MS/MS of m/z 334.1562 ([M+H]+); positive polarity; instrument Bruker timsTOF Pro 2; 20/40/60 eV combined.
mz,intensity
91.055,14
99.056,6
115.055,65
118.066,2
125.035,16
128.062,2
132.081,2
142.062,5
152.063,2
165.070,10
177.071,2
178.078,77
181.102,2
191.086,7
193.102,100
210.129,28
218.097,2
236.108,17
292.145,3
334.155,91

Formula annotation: C20H19N3O2. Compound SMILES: Cc1cc(NC(=O)N2Cc3ccccc3C(c3ccccc3)C2)no1.
